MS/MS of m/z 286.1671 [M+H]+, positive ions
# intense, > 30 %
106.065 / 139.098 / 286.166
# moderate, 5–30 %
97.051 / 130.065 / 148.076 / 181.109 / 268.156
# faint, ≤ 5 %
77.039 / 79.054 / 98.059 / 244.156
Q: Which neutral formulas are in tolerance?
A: C12H20FN5O2 (-1.0 ppm), C15H19N5O (+3.0 ppm), C11H24FNO6 (+3.7 ppm), C12H25F2NO2S (+8.5 ppm), C12H23N5OS (-8.8 ppm); 14 CHNOPSFCl formulas within 10 ppm
Q: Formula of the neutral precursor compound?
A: C15H19N5O
Q: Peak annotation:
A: 268.156 C15H18N5+, 148.076 C9H10NO+, 139.098 C6H11N4+, 106.065 C7H8N+, 97.051 C3H5N4+
Q: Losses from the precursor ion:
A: H2O (water) to 268.156
Q: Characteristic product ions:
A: 77.039 = phenyl
Q: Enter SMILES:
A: CC(=O)Nc1ccccc1CNc1nnc2n1CCCC2
Q: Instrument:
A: Bruker timsTOF Pro 2
Q: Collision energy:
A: 20/40/60 eV combined
Q: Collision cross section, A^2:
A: 166.6
